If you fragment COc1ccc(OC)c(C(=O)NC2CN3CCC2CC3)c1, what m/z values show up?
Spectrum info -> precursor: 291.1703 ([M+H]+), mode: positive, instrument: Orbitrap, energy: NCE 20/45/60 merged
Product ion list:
* 68.0494 -> 8 C4H6N+
* 79.0541 -> 9 C6H7+
* 81.0698 -> 15 C6H9+
* 82.0650 -> 25 C5H8N+
* 109.0886 -> 7 C7H11N+
* 110.0964 -> 59 C7H12N+
* 165.0549 -> 95 C9H9O3+
* 291.1708 -> 100 C16H23N2O3+
